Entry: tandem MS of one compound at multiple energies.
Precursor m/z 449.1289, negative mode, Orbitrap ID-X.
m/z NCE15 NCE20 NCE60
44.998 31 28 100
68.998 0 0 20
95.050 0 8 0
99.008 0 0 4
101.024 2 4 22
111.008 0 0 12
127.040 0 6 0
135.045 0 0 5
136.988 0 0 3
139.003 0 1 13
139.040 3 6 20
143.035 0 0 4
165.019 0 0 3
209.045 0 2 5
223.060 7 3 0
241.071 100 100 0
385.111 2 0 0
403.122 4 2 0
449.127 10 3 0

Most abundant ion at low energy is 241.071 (C11H13O6-); at high energy it is 44.998 (CHO2-).
- PRECURSOR_TYPE: [M+HCOO]-
- Which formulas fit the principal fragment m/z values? 241.071 C11H13O6-; 139.040 C7H7O3-; 139.003 C6H3O4-; 111.008 C5H3O3-; 101.024 C4H5O3-; 68.998 C3HO2-; 44.998 CHO2-
- Determine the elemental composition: C17H24O11
- Predicted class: Terpene glycosides
- Natural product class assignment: Terpenoids; Monoterpenoids; Iridoids monoterpenoids
- Name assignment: Hastatoside
- Give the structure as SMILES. COC(=O)C1=COC(OC2OC(CO)C(O)C(O)C2O)C2C(C)CC(=O)C12O
